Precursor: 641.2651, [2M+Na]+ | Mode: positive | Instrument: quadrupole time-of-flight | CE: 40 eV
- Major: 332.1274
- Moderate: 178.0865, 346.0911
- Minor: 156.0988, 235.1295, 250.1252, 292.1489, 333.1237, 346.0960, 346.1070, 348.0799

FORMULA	C16H20FNO4
PRECURSOR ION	C32H40F2N2NaO8+
FRAGMENTS	178.0865 C10H12NO2+
GROUPS	carboxylic acid; amide; benzene ring; aryl fluoride
SMILES	O=C(O)CCN(C(=O)Cc1ccc(F)cc1)C1CCOCC1
